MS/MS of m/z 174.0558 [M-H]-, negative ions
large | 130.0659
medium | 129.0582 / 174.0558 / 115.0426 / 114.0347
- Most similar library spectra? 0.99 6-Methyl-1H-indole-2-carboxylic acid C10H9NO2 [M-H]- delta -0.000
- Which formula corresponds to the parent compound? C10H9NO2
- In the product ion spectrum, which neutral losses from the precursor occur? CO2 (carbon dioxide) to 130.0659
- Candidate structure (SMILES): Cc1ccc2[nH]c(C(=O)O)cc2c1
- Instrument: Orbitrap ID-X, MSn scans merged into one pseudo-MS2
- Energy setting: NCE 15/20/40/60 merged
